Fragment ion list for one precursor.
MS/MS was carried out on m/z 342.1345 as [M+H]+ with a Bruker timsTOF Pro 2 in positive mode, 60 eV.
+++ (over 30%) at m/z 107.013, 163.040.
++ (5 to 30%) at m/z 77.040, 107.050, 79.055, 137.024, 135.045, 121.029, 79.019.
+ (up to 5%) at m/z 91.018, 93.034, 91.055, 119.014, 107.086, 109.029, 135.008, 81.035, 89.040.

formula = C19H19NO5
groups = carboxylic acid, amide, benzene ring
smiles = Cc1cc(C)cc(C(NC(=O)c2cccc3c2OCCO3)C(=O)O)c1
